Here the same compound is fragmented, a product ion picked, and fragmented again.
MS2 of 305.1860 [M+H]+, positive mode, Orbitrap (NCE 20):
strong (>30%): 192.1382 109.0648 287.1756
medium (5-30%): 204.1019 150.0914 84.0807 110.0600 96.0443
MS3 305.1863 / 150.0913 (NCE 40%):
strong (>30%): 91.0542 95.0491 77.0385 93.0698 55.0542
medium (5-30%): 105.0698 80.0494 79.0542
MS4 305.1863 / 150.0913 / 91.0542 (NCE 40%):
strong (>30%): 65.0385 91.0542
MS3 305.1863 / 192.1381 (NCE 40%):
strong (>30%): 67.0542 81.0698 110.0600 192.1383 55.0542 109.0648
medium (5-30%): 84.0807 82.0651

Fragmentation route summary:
C17H25N2O3+, minus C8H13NO2 gives C9H12NO+, minus C2H5NO gives C7H7+
C17H25N2O3+, minus C5H7NO2 gives C12H18NO+
- What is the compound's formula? C17H24N2O3
- Structure, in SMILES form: CC(O)(CC(=O)N1CCC(Oc2ccccn2)CC1)C1CC1
- Known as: 3-cyclopropyl-3-hydroxy-1-[4-(pyridin-2-yloxy)piperidin-1-yl]butan-1-one
